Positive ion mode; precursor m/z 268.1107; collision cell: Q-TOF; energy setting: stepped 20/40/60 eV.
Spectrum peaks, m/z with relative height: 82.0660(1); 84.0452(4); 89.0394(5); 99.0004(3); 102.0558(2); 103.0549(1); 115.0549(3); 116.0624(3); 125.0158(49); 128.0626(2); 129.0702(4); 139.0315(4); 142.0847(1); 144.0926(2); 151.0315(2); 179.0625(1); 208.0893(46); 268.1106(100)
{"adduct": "[M+H]+", "formula": "C14H18ClNO2", "fragments": "208.0893 C12H15ClN+, 125.0158 C7H6Cl+, 89.0394 C7H5+", "groups": "carboxylic acid; tertiary amine; benzene ring; pyrrolidine; aryl chloride", "smiles": "O=C(O)CCN1CCCC1Cc1ccccc1Cl"}
